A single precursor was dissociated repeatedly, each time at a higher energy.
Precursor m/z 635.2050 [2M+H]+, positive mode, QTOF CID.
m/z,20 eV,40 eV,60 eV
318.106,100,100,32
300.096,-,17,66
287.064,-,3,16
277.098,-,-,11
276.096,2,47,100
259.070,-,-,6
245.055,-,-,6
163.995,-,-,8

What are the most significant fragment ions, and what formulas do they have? 318.106 C13H15F3N3O3+, 300.096 C13H13F3N3O2+. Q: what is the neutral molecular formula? C13H14F3N3O3. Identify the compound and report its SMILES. CN1CC2CCC(CC1=O)N2C(=O)c1ncoc1C(F)(F)F.
